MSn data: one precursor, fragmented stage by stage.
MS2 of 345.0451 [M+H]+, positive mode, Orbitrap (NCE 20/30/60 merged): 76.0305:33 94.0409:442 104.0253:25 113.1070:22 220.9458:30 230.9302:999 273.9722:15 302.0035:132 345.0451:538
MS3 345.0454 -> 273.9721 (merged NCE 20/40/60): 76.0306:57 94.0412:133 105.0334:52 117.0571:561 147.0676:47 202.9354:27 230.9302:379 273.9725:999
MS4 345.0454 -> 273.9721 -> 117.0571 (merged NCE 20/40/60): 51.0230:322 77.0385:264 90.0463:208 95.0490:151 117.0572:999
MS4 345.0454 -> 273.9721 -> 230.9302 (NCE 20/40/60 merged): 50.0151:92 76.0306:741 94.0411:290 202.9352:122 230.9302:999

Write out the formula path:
C13H18IN2O+ -(C4H9N)-> C9H9INO+ -(CH2IO)-> C8H7N+
C13H18IN2O+ -(C4H9N)-> C9H9INO+ -(C2H5N)-> C7H4IO+
- Anyone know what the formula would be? C13H17IN2O
- Any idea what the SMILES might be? CCN1CCN(C(=O)c2ccccc2I)CC1
